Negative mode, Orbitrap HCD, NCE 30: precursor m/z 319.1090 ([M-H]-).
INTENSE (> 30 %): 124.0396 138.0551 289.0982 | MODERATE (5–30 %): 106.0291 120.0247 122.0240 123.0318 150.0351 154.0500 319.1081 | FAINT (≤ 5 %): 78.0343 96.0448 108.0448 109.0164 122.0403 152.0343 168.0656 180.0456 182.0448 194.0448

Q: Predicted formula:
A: C16H17FN2O4
Q: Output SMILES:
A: COc1cn(CC(=O)NCc2ccc(F)cc2)c(CO)cc1=O
